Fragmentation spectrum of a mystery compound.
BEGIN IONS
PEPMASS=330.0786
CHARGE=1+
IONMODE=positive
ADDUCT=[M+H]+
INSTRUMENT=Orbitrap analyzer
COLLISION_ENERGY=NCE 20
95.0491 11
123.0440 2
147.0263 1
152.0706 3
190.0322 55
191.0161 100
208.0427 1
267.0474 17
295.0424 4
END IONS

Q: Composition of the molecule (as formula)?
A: C17H15NO4S
Q: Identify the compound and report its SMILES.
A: Cc1ccc(CC(=O)NCc2c(C(=O)O)sc3ccccc23)o1
